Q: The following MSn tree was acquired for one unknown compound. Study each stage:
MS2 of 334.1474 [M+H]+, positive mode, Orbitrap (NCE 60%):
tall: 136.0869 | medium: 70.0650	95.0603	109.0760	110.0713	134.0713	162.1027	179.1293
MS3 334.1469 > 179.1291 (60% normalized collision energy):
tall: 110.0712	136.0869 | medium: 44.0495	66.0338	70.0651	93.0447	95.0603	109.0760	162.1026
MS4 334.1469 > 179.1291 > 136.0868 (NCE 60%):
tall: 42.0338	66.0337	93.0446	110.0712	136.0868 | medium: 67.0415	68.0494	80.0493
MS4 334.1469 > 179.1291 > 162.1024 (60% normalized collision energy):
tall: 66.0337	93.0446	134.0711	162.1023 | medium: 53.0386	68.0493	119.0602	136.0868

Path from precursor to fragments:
C16H18F2N5O+ -(C7H3F2NO)-> C9H15N4+ -(C2H5N)-> C7H10N3+
C16H18F2N5O+ -(C7H3F2NO)-> C9H15N4+ -(H3N)-> C9H12N3+
1. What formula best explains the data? C16H17F2N5O
2. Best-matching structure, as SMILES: N1(c2ccc(C)nn2)CCN(C(=O)Nc2cc(F)cc(F)c2)CC1
